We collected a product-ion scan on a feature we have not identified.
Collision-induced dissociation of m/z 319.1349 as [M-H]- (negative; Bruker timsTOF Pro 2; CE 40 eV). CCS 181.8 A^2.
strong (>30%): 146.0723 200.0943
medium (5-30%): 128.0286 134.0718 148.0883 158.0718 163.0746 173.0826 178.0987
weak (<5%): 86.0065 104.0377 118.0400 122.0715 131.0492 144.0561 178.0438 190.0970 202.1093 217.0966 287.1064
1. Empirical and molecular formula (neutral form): C14H20N6OS
2. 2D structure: CCc1nsc(N2CC(OC)CC2c2nc(C3CC3)n[nH]2)n1
